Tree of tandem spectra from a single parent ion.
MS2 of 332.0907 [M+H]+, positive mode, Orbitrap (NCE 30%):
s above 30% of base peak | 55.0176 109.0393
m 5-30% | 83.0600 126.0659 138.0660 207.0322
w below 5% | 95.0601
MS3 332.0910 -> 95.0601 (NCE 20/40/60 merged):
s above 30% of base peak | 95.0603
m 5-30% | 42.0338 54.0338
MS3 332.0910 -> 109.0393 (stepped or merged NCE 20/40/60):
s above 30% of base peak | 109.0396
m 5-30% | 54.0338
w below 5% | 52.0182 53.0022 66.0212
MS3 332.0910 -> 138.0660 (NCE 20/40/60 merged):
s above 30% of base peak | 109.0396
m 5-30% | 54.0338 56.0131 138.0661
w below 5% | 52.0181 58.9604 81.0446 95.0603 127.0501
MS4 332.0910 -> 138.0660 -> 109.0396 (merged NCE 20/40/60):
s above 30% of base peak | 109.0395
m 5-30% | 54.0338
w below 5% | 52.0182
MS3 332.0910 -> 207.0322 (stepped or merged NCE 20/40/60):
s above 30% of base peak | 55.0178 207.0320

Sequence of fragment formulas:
C15H15ClN5O2+ -(C10H10ClN3O)-> C5H5N2O+
C15H15ClN5O2+ -(C9H7ClN2O)-> C6H8N3O+ -(CH3N)-> C5H5N2O+
C15H15ClN5O2+ -(C5H7N3O)-> C10H8ClN2O+
- Which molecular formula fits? C15H14ClN5O2
- Canonical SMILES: Cn1nccc1C(=O)NCCc1nc(-c2cccc(Cl)c2)no1
